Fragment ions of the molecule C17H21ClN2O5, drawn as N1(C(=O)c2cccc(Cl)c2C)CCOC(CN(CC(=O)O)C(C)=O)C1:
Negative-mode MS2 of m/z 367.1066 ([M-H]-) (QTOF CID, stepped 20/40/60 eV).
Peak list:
abundant, above 30% of base peak: 367.1065 [C17H20ClN2O5-] 325.0956 [C15H18ClN2O4-]
less abundant, 5-30%: 212.0485 [C10H11ClNO2-] 169.0065 72.0457 [C3H6NO-]
low abundance, below 5%: 125.0167 [C7H6Cl-]
